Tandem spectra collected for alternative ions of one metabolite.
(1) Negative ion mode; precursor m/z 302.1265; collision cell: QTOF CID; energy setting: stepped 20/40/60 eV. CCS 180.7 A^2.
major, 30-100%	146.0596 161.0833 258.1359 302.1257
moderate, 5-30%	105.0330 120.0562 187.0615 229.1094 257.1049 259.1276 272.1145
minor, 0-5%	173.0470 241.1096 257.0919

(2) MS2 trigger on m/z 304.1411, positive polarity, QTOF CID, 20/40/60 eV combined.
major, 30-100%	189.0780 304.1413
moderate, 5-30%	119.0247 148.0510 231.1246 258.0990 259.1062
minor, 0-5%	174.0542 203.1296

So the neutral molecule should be 303.1338 from 302.1265 as [M-H]-, 303.1338 from 304.1411 as [M+H]+.
FORMULA: C14H17N5O3
FRAGMENTS: from the [M+H]+ precursor, 258.0990 C12H12N5O2+, 231.1246 C12H15N4O+, 189.0780 C9H9N4O+
SMILES: Cc1nn(C)c2ncc(NC(=O)NC3(C)CCOC3=O)cc12
